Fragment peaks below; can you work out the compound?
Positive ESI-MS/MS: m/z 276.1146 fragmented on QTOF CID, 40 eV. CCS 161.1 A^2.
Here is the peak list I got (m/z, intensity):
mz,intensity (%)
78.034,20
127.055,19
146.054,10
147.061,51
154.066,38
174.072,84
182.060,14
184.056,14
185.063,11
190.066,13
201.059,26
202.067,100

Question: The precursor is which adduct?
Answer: [M+H]+
Question: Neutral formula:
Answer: C14H14FN3O2
Question: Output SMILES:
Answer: c1(Oc2ncccc2CNC(=O)NC)cccc(F)c1
